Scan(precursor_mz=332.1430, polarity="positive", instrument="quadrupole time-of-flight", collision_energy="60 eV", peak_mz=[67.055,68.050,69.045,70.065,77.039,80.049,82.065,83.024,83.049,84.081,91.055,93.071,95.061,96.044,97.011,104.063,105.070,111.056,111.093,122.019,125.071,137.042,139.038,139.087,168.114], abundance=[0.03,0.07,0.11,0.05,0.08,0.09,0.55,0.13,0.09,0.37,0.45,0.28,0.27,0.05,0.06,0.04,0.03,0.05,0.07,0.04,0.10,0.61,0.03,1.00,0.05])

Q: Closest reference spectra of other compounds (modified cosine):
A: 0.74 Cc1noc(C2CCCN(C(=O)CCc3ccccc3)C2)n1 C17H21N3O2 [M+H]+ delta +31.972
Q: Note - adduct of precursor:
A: [M+H]+
Q: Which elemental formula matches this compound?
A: C17H21N3O2S
Q: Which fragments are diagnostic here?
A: 84.081 = tetrahydropyridinium (piperidine type)
Q: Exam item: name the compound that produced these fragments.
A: 1-[3-(3-methyl-1,2,4-oxadiazol-5-yl)piperidin-1-yl]-2-[(4-methylphenyl)sulfanyl]ethan-1-one
Q: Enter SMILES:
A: Cc1ccc(SCC(=O)N2CCCC(c3nc(C)no3)C2)cc1
